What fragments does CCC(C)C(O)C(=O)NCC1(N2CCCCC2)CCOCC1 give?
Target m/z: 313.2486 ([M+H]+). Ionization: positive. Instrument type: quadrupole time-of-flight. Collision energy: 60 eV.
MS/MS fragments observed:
mz=77.039 int=222 "C6H5+"
mz=79.054 int=185 "C6H7+"
mz=81.057 int=123 "C5H7N+"
mz=84.081 int=202 "C5H10N+"
mz=86.097 int=1000 "C5H12N+"
mz=96.081 int=316 "C6H10N+"
mz=97.065 int=751 "C6H9O+"
mz=114.092 int=82 "C6H12NO+"
CCS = 176.0
